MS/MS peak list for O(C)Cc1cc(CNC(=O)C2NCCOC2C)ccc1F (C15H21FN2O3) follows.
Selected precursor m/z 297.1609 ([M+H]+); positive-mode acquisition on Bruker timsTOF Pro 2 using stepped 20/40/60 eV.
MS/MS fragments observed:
DOMINANT (over 30%) | 100.0764 [C5H10NO+] 123.0611 [C8H8F+]
INTERMEDIATE (5 to 30%) | 265.1358 [C14H18FN2O2+] 153.0717 [C9H10FO+] 297.1619 [C15H22FN2O3+] 103.0547 [C8H7+] 220.1141 [C13H15FNO+] 77.0395 82.0663 [C5H8N+]
MINOR (up to 5%) | 98.0606 [C5H8NO+] 72.0816 [C4H10N+] 99.0680 [C5H9NO+]
